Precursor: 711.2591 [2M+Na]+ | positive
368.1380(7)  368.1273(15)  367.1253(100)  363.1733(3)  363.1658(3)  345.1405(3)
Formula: C16H19F3N2O3
Rdbe: 7
Instrument: Bruker timsTOF Pro 2
Collision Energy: 20 eV
Ccs: 238.9
